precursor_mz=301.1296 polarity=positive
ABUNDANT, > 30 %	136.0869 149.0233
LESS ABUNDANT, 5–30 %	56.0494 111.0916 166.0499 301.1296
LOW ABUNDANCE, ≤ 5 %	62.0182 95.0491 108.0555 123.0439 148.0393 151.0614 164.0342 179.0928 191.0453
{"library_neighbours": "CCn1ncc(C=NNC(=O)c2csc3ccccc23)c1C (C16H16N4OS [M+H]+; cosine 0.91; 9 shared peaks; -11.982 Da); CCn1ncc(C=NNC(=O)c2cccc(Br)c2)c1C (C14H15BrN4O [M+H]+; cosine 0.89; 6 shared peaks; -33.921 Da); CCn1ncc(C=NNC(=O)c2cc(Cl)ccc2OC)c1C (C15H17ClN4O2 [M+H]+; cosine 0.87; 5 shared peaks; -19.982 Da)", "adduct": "[M+H]+", "candidate_formulas": "C14H24Cl2F2 (0.0 ppm), C15H16N4O3 (+0.3 ppm), C11H20F3N2O2P (+2.9 ppm), C9H17N8O2P (+3.7 ppm), C14H20O7 (+4.7 ppm); 18 CHNOPSFCl formulas within 5 ppm", "formula": "C15H16N4O3", "precursor_ion": "C15H17N4O3+", "fragments": "179.0928 C8H11N4O+; 166.0499 C8H8NO3+; 149.0233 C8H5O3+; 136.0869 C7H10N3+; 123.0439 C7H7O2+; 111.0916 C6H11N2+; 108.0555 C5H6N3+", "smiles": "CCn1cc(C=NNC(=O)c2ccc3c(c2)OCO3)c(C)n1", "instrument": "Orbitrap ID-X", "collision_energy": "NCE 30"}
